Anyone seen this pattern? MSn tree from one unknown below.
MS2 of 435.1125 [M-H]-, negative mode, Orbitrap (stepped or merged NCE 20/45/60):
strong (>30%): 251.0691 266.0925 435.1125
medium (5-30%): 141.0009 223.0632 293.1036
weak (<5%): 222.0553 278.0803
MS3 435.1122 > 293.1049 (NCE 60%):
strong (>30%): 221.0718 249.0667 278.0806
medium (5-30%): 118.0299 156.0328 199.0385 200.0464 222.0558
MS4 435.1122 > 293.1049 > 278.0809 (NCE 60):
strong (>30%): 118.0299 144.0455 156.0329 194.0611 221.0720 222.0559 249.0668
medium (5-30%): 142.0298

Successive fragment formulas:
C22H19N4O4S- -(C6H6O2S)-> C16H13N4O2- -(CH3)-> C15H10N4O2-
Molecular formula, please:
C22H20N4O4S
Putative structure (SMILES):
COc1ccc(-c2cc3nc4c(c(=O)n3[nH]2)CN(S(=O)(=O)c2ccccc2)CC4)cc1
